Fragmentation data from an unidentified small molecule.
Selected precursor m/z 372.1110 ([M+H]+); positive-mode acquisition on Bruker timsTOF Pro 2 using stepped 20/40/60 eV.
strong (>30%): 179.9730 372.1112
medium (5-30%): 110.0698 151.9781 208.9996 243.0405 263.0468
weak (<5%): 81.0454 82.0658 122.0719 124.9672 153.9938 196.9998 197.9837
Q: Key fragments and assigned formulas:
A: 179.9730 C5HF3NOS+, 151.9781 C4HF3NS+, 110.0698 C5H8N3+
Q: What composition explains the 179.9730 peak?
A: C5HF3NOS+
Q: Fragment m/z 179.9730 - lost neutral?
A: C10H16N4
Q: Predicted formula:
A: C15H16F3N5OS
Q: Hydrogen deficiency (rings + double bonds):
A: 9
Q: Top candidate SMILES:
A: CN(c1cccnn1)C1CCN(C(=O)c2ncsc2C(F)(F)F)CC1
